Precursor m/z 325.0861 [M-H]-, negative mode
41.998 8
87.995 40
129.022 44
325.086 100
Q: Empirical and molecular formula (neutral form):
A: C17H15ClN4O
Q: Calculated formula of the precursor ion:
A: C17H14ClN4O-
Q: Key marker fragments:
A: 41.998 = cyanate
Q: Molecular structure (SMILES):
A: c1cccc2c(C=NNC(=O)c3c(Cl)c(C)nn3C)cccc12
Q: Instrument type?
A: Orbitrap ID-X
Q: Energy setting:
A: NCE 20/45/60 merged
